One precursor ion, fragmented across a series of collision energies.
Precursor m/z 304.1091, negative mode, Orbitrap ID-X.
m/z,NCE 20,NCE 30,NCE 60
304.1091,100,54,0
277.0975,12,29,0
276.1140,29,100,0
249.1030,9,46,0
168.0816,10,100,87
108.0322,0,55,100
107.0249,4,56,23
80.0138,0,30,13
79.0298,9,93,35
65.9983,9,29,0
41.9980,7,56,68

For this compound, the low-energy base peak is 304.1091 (C18H14N3O2-) and the high-energy base peak is 108.0322 (C5H4N2O-).
PRECURSOR_TYPE: [M-H]-. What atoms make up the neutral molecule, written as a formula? C18H15N3O2. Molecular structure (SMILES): O=C(NN=Cc1ccoc1)c1cc(C2CC2)nc2ccccc12. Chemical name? 2-cyclopropyl-N'-(3-furylmethylene)quinoline-4-carbohydrazide.
